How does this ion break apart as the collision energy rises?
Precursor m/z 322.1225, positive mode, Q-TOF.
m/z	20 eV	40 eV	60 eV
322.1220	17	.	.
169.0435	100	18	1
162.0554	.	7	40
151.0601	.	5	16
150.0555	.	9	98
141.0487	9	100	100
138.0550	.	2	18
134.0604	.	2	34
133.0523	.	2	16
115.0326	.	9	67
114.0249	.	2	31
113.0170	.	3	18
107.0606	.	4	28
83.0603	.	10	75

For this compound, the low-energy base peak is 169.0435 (C7H9N2OS+) and the high-energy base peak is 141.0487 (C6H9N2S+).
Name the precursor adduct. [M+H]+
So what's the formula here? C15H19N3O3S
Translate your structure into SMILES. COc1ccc(OC)c(NC(=O)C(C)Sc2nccn2C)c1
